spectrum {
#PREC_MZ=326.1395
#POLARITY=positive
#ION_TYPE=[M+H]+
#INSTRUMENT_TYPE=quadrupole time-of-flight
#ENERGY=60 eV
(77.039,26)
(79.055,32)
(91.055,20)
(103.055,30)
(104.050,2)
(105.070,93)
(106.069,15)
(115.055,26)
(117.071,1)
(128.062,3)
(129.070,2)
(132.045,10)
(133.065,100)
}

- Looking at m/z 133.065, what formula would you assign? C9H9O+
- Key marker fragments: 91.055 = benzyl/tropylium; 77.039 = phenyl
- Formula: C19H19NO4
- Structural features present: carboxylic acid, amide, benzene ring
- Give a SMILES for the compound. c12ccccc1C(CC(=O)Nc1ccccc1CC(=O)O)OCC2
